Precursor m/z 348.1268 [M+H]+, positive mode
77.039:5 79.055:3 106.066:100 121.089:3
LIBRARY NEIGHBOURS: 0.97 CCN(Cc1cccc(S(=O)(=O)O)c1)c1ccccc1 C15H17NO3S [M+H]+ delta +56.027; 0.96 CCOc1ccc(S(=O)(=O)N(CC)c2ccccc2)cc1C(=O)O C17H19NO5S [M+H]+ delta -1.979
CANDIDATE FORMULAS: C18H21NO4S (+1.1 ppm), C12H27Cl2N3O2S (-1.7 ppm), C15H22FNO5S (-2.2 ppm), C10H25N3O6S2 (+3.0 ppm); 70 CHNOPSFCl formulas within 10 ppm
FORMULA: C18H21NO4S
DIAGNOSTIC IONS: 77.039 = phenyl
GROUPS: carboxylic acid; aniline nitrogen; sulfonamide; benzene ring
SMILES: OC(=O)C(C)(C)c1ccc(S(=O)(=O)N(CC)c2ccccc2)cc1
INSTRUMENT: Bruker timsTOF Pro 2
COLLISION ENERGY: 60 eV
CCS: 174.6
